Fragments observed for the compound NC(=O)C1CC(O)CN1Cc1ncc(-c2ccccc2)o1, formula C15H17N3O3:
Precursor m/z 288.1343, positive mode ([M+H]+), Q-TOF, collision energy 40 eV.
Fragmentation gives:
77.040 | 4 = C6H5+; 86.061 | 19 = C4H8NO+; 103.055 | 100; 105.034 | 5; 143.082 | 6 = C6H11N2O2+; 158.061 | 27 = C10H8NO+
